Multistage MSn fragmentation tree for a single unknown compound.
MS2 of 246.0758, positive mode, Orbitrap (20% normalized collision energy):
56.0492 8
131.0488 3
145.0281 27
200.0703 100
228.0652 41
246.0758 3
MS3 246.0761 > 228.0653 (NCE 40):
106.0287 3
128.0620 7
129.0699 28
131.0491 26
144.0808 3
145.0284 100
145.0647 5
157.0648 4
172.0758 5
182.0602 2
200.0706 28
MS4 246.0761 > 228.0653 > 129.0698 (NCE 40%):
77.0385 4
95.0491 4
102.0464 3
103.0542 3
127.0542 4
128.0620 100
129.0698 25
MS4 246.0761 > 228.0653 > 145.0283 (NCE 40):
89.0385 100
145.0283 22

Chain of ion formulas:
C13H12NO4+ -(H2O)-> C13H10NO3+ -(C4H5NO)-> C9H5O2+
Precursor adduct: [M+H]+. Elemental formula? C13H11NO4. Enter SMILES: O=C(NC1(C(=O)O)CC1)c1cc2ccccc2o1.
